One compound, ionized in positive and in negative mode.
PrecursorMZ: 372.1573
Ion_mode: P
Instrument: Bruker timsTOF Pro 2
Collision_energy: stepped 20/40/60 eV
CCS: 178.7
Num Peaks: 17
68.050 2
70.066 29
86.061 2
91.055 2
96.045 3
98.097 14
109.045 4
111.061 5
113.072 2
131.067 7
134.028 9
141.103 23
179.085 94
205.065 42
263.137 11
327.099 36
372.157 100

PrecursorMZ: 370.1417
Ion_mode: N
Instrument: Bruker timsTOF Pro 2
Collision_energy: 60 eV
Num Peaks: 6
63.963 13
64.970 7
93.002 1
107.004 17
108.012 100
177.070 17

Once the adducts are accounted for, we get 371.1500 from 372.1573 as [M+H]+; 371.1490 from 370.1417 as [M-H]-.
1. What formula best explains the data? C14H24F3N3O3S
2. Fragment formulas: from the [M+H]+ precursor, 327.099 C12H18F3N2O3S+, 205.065 C7H13N2O3S+, 141.103 C7H13N2O+, 98.097 C6H12N+, 70.066 C4H8N+
3. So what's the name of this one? 3-(ethylsulfamoyl)-N-{[1-(trifluoromethyl)cyclopentyl]methyl}pyrrolidine-1-carboxamide
4. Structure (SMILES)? N1(C(=O)NCC2(C(F)(F)F)CCCC2)CCC(S(=O)(=O)NCC)C1
